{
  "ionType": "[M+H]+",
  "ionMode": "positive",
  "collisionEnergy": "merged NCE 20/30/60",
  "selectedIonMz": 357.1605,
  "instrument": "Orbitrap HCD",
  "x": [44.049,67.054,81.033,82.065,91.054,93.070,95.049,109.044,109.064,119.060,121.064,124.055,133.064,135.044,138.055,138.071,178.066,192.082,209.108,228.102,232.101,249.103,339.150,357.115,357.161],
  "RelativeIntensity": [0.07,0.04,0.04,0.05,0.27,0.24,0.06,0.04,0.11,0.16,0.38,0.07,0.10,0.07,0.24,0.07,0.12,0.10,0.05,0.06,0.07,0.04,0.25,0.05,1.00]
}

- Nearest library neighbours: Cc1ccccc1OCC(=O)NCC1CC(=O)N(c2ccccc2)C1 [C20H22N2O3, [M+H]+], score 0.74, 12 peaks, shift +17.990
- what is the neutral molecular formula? C20H21FN2O3
- Ion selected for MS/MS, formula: C20H22FN2O3+
- What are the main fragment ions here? 339.150 C20H20FN2O2+, 121.064 C8H9O+, 91.054 C7H7+
- Name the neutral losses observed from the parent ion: H2O (water) to 339.150
- Can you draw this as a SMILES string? Cc1ccc(OCC(=O)NCC2CC(=O)N(c3ccc(F)cc3)C2)cc1
